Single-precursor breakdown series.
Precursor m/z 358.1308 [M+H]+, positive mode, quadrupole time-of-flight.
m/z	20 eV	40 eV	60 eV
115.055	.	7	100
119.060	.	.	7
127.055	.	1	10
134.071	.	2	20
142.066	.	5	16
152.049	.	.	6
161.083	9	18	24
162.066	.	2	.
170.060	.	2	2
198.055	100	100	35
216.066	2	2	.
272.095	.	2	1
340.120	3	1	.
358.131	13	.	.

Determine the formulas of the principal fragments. 198.055 C12H8NO2+; 161.083 C8H9N4+; 142.066 C10H8N+. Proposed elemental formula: C20H15N5O2. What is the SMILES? c1cc(NC(=O)c2ccc(-c3ccccc3)[nH]c2=O)ccc1-c1nnc[nH]1.
